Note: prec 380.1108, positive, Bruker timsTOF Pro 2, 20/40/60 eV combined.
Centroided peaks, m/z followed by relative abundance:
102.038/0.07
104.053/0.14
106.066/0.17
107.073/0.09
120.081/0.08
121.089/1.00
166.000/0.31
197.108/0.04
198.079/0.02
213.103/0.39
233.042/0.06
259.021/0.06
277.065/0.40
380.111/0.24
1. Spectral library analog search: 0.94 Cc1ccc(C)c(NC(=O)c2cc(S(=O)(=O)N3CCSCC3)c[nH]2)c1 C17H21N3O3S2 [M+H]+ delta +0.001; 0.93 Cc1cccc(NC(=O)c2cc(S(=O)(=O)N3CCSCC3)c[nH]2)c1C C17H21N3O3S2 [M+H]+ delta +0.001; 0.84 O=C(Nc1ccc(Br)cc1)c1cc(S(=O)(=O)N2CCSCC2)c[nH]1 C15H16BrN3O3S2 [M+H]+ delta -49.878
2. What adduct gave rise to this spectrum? [M+H]+
3. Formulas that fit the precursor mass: C10H19ClN9O3P (-0.5 ppm), C17H21N3O3S2 (+2.9 ppm), C25H14FNO2 (+7.0 ppm), C11H26ClN3O5S2 (+8.7 ppm); 130 CHNOPSFCl formulas within 10 ppm
4. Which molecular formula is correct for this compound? C17H21N3O3S2
5. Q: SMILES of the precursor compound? C(=O)(Nc1ccc(C)c(C)c1)c1cc(S(=O)(=O)N2CCSCC2)c[nH]1
